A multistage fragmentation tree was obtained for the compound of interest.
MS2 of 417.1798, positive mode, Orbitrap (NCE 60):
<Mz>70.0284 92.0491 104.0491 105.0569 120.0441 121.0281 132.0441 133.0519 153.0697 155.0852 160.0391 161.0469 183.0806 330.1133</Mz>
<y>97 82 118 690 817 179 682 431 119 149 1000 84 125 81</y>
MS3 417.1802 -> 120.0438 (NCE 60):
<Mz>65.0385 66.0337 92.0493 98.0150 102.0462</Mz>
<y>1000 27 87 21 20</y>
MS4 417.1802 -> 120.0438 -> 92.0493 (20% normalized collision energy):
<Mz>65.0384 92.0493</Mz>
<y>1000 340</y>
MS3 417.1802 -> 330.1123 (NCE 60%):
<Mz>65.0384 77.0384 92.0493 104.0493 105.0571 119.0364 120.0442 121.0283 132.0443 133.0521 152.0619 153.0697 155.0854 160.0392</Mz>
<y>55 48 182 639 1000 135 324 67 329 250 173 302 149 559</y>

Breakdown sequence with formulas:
C25H25N2O4+ -(C18H19NO3)-> C7H6NO+ -(CO)-> C6H6N+
C25H25N2O4+ -(C4H9NO)-> C21H16NO3+
Q: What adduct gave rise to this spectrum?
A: [M+H]+
Q: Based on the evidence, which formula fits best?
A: C25H24N2O4
Q: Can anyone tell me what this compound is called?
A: 2-(biphenyl-4-yloxy)-N-[4-(morpholin-4-ylcarbonyl)phenyl]acetamide
Q: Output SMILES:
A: O=C(COc1ccc(-c2ccccc2)cc1)Nc1ccc(C(=O)N2CCOCC2)cc1
